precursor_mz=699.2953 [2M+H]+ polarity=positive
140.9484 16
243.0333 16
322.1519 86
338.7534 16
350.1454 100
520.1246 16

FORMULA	C20H19N3O3
RDBE	13
INSTRUMENT	Bruker timsTOF Pro 2
COLLISION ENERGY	40 eV
CCS	293.9
